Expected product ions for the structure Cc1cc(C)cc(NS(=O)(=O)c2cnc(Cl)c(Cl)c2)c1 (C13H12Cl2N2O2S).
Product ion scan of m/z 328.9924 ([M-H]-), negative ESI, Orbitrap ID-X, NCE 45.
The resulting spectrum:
80.0500 30
119.0734 107 C8H9N-
120.0812 525 C8H10N-
125.9745 77
145.9563 50 C5H2Cl2N-
159.9718 31
161.9511 319
193.0762 86
209.9180 23 C5H2Cl2NO2S-
228.0451 52
229.0528 210
238.0187 24
265.0294 999
328.9916 565 C13H11Cl2N2O2S-
